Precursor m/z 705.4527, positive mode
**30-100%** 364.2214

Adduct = [2M+Na]+
Neutral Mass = 341.2315
Formula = C17H31N3O4
Precursor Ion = C34H62N6NaO8+
Fragments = 364.2214 C17H31N3NaO4+
Instrument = Bruker timsTOF Pro 2
Collision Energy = 20/40/60 eV combined
Ccs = 266.1
